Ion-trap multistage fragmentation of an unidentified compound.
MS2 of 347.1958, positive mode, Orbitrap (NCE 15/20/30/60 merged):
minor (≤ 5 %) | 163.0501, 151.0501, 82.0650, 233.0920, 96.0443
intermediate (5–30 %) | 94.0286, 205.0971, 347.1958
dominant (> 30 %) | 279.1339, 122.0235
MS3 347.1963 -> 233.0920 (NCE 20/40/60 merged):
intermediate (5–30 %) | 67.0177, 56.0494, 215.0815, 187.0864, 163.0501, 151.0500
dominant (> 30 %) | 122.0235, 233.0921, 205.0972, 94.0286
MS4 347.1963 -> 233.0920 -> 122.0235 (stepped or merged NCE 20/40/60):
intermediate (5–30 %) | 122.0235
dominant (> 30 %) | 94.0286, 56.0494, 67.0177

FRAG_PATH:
C19H27N2O4+ -(C7H14O)-> C12H13N2O3+ -(C6H9NO)-> C6H4NO2+
So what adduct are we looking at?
[M+H]+
Formula:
C19H26N2O4
Annotation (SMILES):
CCOC(=O)C1CCN(C(=O)c2ccnc(OC3CCCC3)c2)CC1
